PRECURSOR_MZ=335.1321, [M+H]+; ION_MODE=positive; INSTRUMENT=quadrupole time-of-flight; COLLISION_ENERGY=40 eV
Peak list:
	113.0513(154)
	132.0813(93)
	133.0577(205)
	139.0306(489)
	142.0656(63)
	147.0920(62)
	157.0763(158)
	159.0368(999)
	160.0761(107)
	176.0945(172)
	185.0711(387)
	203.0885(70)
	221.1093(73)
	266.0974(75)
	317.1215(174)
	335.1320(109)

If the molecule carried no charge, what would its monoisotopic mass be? 334.1241
Q: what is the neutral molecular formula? C16H16F2N4O2
Assign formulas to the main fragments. 185.0711 C11H9N2O+; 159.0368 C6H5F2N2O+; 139.0306 C6H4FN2O+
What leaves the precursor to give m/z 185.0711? C5H8F2N2O
Notes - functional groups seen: amide; lactam; benzene ring; pyrazole
Which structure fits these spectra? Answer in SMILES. C1(=O)CCCc2cc(NC(=O)c3ccnn3CC(F)F)ccc2N1
